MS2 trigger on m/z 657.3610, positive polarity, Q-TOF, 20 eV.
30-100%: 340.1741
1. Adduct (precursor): [2M+Na]+
2. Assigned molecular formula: C16H23N5O2
3. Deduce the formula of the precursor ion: C32H46N10NaO4+
4. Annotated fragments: 340.1741 C16H23N5NaO2+
5. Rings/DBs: 8
